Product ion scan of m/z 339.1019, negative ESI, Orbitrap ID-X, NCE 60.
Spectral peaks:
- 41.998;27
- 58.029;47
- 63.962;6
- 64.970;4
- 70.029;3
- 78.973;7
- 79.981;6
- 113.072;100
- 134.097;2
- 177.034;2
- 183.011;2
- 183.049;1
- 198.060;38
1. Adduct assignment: [M-H]-
2. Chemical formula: C15H20N2O5S
3. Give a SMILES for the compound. CC(C)c1ccc(C(=O)O)cc1S(=O)(=O)N1CCNC(=O)CC1
